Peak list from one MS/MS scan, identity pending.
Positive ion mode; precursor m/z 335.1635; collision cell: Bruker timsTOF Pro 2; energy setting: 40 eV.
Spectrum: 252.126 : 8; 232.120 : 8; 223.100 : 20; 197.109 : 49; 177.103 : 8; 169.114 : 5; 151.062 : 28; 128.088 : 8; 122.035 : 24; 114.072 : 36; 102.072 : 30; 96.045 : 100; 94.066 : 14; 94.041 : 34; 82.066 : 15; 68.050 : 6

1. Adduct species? [M+H]+
2. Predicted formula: C15H19FN6O2
3. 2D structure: Cc1cc(CN2CC(F)CC2CNC(=O)c2nccnc2N)on1
